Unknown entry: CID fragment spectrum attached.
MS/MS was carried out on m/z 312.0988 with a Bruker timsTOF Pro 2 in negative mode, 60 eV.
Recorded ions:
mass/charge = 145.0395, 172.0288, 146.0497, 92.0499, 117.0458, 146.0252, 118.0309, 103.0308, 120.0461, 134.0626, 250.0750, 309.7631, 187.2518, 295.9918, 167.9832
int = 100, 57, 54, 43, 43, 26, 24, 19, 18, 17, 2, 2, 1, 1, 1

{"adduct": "[M-H]-", "fragments": "172.0288 C9H4N2O2-, 146.0497 C8H6N2O-, 146.0252 C8H4NO2-, 120.0461 C7H6NO-, 118.0309 C7H4NO-, 117.0458 C7H5N2-, 103.0308 C6H3N2-, 92.0499 C6H6N-", "formula": "C16H15N3O4", "rdbe": "11", "smiles": "c1cc(C(=O)NC(C)C(=O)O)ccc1NC(=O)c1ccccn1"}
